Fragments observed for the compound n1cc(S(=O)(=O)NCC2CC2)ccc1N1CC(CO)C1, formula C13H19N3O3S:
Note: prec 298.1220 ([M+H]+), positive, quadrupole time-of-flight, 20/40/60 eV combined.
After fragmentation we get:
78.0342 = 0.05; 105.0452 = 0.04; 106.0531 = 0.14; 123.0560 = 0.02; 133.0767 = 0.04; 157.0077 = 0.03; 164.0956 = 0.06; 171.0232 = 0.02; 181.0984 = 0.03; 186.0342 = 0.40; 198.0341 = 0.04; 240.0808 = 0.11; 244.0757 = 0.13; 298.1231 = 1.00
CCS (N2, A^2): 175.1
